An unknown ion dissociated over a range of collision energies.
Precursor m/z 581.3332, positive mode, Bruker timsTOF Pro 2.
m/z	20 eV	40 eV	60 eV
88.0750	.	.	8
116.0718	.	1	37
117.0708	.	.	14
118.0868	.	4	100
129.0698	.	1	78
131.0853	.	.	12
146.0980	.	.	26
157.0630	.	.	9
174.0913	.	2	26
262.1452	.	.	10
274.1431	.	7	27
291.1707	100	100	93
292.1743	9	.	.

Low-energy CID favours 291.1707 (C16H23N2O3+), whereas high-energy CID favours 118.0868 (C5H12NO2+).
1. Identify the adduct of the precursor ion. [2M+H]+
2. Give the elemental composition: C16H22N2O3
3. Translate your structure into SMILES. O=C(Cc1cccc2c1CCNC2)N1CCOC(CO)C1
